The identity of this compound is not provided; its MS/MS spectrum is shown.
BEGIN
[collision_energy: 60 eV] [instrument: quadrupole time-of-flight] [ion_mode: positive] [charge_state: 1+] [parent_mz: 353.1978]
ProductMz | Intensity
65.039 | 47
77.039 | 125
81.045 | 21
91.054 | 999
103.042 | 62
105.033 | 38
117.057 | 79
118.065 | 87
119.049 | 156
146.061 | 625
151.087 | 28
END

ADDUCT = [M+H]+
PRECURSOR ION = C20H25N4O2+
FRAGMENTS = 146.061 C9H8NO+, 119.049 C8H7O+, 118.065 C8H8N+, 117.057 C8H7N+, 105.033 C7H5O+, 103.042 C7H5N+, 91.054 C7H7+, 77.039 C6H5+
DIAGNOSTIC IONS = 91.054 = benzyl/tropylium; 77.039 = phenyl
FORMULA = C20H24N4O2
RDBE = 11
NAME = 5-({[(2R,3S)-2-[1-(cyclopropylmethyl)-1H-pyrazol-4-yl]oxolan-3-yl]amino}methyl)-2-methoxybenzonitrile
SMILES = COc1ccc(CNC2CCOC2c2cnn(CC3CC3)c2)cc1C#N
